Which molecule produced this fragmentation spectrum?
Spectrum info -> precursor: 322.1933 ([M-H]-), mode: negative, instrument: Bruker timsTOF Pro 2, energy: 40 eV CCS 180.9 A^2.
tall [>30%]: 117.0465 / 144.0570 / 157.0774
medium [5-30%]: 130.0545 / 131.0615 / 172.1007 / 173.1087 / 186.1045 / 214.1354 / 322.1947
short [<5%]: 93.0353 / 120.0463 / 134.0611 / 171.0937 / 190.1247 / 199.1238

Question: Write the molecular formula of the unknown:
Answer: C20H25N3O
Question: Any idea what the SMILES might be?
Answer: COc1ccccc1C(C)NC(c1nc2ccccc2[nH]1)C(C)C
